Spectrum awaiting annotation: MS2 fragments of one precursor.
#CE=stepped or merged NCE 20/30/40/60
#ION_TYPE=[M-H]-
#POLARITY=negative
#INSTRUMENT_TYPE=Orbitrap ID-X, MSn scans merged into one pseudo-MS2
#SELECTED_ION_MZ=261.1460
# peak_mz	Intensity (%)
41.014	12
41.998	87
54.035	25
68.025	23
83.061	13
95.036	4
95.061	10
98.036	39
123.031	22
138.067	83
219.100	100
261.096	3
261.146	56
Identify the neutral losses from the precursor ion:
C3H6 (propene) to 219.100
Any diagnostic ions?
41.998 = cyanate
Best-fit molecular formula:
C12H18N6O
Compound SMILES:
Cc1cc(C(=O)NCc2nncn2C(C)C)n(C)n1
